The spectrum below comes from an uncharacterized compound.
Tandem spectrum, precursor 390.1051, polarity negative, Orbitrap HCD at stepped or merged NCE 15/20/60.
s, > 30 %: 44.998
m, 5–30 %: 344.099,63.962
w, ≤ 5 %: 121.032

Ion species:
[M+HCOO]-
So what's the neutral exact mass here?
345.1069
Identify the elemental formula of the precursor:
C16H24NO6S2-
Key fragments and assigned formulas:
344.099 C15H22NO4S2-, 63.962 O2S-
How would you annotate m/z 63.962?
O2S-
Determine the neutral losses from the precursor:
CH2O2 (formic acid from the adduct) to 344.099
Determine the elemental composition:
C15H23NO4S2
Total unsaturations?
5
Present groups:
sulfonamide; benzene ring
Structure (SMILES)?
Cc1cccc(CS(=O)(=O)N2CC(S(=O)(=O)CC(C)C)C2)c1
